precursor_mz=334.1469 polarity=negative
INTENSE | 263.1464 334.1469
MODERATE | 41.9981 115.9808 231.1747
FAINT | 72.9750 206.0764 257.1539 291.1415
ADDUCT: [M-H]-
CANDIDATE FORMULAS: C18H22FNO4 (+2.7 ppm), C8H23F2N7O3S (-2.8 ppm), C18H25NO3S (-4.0 ppm), C12H24F3NO6 (-4.2 ppm); 21 CHNOPSFCl formulas within 5 ppm
FORMULA: C18H25NO3S
FRAGMENTS: 263.1464 C16H23OS-; 115.9808 C3H2NO2S-; 41.9981 CNO-
RDBE: 7
SMILES: CC(C)(C)c1cc(CC2SC(=O)NC2=O)cc(C(C)(C)C)c1O
INSTRUMENT: Orbitrap ID-X
COLLISION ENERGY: 30% (normalized)
